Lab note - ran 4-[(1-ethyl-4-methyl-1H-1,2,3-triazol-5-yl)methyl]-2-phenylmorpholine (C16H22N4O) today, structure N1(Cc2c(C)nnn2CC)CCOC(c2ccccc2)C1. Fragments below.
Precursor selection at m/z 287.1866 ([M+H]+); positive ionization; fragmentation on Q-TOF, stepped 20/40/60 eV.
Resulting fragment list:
{"MZ": [176.108,287.187,91.055,146.097,112.088,124.088,105.070,84.056],
 "abundance": [1000,928,330,305,250,232,217,148],
 "annotation": ["C11H14NO+","C16H23N4O+","C7H7+","C10H12N+","C5H10N3+","C6H10N3+","C8H9+","C3H6N3+"]}
